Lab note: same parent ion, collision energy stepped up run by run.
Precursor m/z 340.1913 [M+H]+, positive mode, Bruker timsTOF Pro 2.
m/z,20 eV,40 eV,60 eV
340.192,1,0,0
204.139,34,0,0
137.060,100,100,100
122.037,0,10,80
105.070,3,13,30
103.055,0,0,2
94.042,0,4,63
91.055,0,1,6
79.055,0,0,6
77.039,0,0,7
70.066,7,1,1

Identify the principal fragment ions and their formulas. 204.139 C13H18NO+; 137.060 C8H9O2+; 122.037 C7H6O2+; 105.070 C8H9+; 94.042 C6H6O+. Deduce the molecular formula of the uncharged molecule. C21H25NO3. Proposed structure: COc1cc(CN(C(=O)CC(C)c2ccccc2)C2CC2)ccc1O.
